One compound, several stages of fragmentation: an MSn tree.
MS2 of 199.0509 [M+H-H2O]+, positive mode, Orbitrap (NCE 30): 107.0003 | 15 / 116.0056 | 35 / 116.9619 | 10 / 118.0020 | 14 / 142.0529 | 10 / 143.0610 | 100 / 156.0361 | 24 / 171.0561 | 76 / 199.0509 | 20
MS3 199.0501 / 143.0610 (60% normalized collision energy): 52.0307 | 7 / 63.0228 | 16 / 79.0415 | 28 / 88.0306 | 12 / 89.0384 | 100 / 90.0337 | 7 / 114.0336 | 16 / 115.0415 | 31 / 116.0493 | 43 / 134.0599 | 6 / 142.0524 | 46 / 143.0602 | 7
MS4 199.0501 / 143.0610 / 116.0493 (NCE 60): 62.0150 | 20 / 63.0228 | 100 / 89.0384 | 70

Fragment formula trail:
C11H7N2O2+, minus C2O2 gives C9H7N2+, minus CHN gives C8H6N+
Q: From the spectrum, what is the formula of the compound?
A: C11H8N2O3
Q: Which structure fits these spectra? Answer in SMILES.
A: O=C(O)c1ccc(-c2cccnc2)[nH]c1=O
